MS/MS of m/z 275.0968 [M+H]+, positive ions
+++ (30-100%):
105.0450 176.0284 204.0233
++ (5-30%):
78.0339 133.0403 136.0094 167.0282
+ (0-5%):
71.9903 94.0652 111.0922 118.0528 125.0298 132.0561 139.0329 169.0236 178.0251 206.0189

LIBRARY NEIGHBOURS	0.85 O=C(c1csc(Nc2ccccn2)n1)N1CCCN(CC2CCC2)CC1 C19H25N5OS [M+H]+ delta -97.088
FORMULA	C13H14N4OS
FRAGMENTS	204.0233 C9H6N3OS+; 176.0284 C8H6N3S+; 167.0282 C7H7N2OS+
SMILES	O=C(c1csc(Nc2ccccn2)n1)N1CCCC1
NAME	N-[4-(pyrrolidine-1-carbonyl)-1,3-thiazol-2-yl]pyridin-2-amine
INSTRUMENT	Bruker timsTOF Pro 2
COLLISION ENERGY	40 eV
CCS	158.4
